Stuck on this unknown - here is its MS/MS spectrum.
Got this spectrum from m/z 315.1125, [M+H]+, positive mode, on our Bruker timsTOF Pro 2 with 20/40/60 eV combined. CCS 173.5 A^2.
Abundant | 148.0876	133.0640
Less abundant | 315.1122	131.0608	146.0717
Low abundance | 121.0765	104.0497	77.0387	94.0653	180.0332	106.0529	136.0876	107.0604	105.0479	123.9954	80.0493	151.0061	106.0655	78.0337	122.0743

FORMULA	C15H15ClN6
SMILES	Cc1nc(N2CCCC2c2ccc(N)nn2)c(Cl)cc1C#N
